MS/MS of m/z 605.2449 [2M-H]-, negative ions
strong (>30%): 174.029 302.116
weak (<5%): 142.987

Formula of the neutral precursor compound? C12H21N3O4S. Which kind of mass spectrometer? Bruker timsTOF Pro 2. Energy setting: 60 eV. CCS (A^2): 230.8.
